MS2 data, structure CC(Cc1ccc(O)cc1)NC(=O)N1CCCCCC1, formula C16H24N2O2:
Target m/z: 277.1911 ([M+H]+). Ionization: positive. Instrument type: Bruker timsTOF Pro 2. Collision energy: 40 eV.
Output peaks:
143.1190 3
135.0811 12
126.0917 14
107.0494 100
100.1123 30
98.0966 12
83.0856 9
79.0542 2
77.0387 5
CCS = 163.9
